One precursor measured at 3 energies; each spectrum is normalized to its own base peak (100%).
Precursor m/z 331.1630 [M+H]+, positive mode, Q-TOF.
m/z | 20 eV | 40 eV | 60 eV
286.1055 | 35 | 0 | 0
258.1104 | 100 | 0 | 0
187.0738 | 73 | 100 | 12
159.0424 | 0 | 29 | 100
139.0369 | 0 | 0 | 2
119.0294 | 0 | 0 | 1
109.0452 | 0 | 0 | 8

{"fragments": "286.1055 C14H15F3NO2+; 258.1104 C13H15F3NO+; 187.0738 C10H10F3+", "formula": "C16H21F3N2O2", "smiles": "CC(NC(=O)C(C)(C)c1cccc(C(F)(F)F)c1)C(=O)N(C)C", "name": "N-[1-(dimethylcarbamoyl)ethyl]-2-methyl-2-[3-(trifluoromethyl)phenyl]propanamide"}
